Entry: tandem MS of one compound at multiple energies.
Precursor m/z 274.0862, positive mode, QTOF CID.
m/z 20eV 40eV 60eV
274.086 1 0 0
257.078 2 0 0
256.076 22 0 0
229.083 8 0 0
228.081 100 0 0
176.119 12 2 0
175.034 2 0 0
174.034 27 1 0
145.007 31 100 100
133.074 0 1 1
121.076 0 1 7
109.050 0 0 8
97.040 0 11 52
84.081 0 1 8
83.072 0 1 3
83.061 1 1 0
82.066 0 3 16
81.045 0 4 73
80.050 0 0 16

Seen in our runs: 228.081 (C9H14N3O2S+) tops the low-energy scan, 145.007 (C4H5N2O2S+) tops the high-energy scan.
Adduct	[M+H]+
Formula	C10H15N3O4S
Smiles	Cn1cc(S(=O)(=O)N2CCCC(C(=O)O)C2)cn1
